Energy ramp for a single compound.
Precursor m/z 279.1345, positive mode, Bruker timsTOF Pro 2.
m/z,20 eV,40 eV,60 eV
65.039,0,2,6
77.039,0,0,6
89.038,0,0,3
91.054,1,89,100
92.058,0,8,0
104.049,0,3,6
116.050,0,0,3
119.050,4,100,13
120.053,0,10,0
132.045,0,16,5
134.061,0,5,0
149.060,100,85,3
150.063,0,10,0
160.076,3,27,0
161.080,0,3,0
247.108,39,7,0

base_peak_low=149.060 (C9H9O2+); base_peak_high=91.054 (C7H7+)
Adduct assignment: [M+H]+. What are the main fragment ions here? 247.108 C13H15N2O3+; 160.076 C10H10NO+; 149.060 C9H9O2+; 132.045 C8H6NO+; 119.050 C8H7O+; 91.054 C7H7+. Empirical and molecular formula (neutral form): C14H18N2O4. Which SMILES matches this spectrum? COCc1ccccc1C(=O)N1CCOC(C(N)=O)C1.
